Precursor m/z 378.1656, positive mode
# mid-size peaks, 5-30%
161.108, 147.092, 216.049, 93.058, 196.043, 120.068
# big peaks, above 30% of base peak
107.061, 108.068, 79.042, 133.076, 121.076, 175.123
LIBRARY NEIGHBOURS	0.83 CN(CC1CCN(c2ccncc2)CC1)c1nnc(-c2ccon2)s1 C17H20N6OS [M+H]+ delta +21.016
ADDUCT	[M+H]+
NEUTRAL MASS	377.1576
CANDIDATE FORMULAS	C17H18F3N7 (+2.0 ppm), C12H28ClN3O8 (+4.9 ppm), C12H27ClF2N5O2P (+6.4 ppm), C10H24FN5O9 (+6.7 ppm), C15H28Cl2F3N3 (-7.7 ppm); 94 CHNOPSFCl formulas within 10 ppm
FORMULA	C17H18F3N7
SMILES	c1cnccc1N1CCC(CNc2nc(C(F)(F)F)nc3[nH]cnc23)CC1
INSTRUMENT	Bruker timsTOF Pro 2
COLLISION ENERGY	60 eV
CCS	185.9
